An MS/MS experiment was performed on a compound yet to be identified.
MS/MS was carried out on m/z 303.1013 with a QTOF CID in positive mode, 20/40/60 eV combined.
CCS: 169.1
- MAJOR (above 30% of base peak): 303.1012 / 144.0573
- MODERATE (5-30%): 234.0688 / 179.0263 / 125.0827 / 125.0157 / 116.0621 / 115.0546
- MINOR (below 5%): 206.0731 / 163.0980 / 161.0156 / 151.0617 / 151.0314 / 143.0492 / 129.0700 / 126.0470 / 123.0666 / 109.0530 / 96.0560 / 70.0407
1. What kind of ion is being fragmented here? [M+H]+
2. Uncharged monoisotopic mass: 302.0934
3. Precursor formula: C15H16ClN4O+
4. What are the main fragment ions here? 125.0157 C7H6Cl+, 116.0621 C9H8+, 115.0546 C9H7+
5. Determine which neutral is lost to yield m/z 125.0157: C8H10N4O
6. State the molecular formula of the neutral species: C15H15ClN4O
7. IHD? 10
8. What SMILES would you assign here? O=C(C1CC1c1ccccc1Cl)N1CCn2ncnc2C1
